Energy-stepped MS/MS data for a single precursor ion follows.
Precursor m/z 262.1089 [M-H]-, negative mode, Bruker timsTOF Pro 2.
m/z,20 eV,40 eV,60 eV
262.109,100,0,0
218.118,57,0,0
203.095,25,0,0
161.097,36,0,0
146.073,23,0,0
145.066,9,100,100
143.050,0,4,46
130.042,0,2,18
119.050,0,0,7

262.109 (C14H16NO4-) dominates at low energy and 145.066 (C10H9O-) at high energy.
- Major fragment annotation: 218.118 C13H16NO2-; 203.095 C12H13NO2-; 161.097 C11H13O-; 146.073 C10H10O-; 145.066 C10H9O-; 143.050 C10H7O-; 130.042 C9H6O-
- Neutral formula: C14H17NO4
- Compound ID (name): 2-(4-methoxyphenyl)-1-methyl-6-oxopiperidine-3-carboxylic acid
- Proposed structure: COc1ccc(C2C(C(=O)O)CCC(=O)N2C)cc1
